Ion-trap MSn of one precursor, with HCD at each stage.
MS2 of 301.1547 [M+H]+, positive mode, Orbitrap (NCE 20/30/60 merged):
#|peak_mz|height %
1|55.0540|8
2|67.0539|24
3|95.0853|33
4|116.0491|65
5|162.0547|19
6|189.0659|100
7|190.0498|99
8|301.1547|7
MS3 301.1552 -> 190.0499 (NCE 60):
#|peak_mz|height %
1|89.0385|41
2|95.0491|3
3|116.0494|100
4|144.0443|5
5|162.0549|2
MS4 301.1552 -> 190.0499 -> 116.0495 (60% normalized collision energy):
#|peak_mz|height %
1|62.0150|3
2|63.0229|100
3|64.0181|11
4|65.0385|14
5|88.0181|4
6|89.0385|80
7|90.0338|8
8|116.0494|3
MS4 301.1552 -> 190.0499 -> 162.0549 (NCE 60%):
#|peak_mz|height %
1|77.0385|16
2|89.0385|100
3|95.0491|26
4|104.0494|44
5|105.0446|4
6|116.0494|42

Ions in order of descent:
C17H21N2O3+ -(C7H13N)-> C10H8NO3+ -(C2H2O3)-> C8H6N+
C17H21N2O3+ -(C7H13N)-> C10H8NO3+ -(CO)-> C9H8NO2+
- Composition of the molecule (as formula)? C17H20N2O3
- Give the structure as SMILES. O=C(NC1CCC(CO)CC1)c1coc(-c2ccccc2)n1
